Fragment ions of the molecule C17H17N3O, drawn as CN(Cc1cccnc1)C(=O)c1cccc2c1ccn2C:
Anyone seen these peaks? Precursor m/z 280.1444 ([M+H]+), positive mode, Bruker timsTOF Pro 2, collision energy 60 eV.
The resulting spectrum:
205.076 , 5; 158.062 , 8 [C10H8NO+]; 130.065 , 100 [C9H8N+]; 128.050 , 16 [C9H6N+]; 103.055 , 62; 102.047 , 6; 93.058 , 6 [C6H7N+]; 92.050 , 9 [C6H6N+]; 77.039 , 42 [C6H5+]
CCS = 172.5
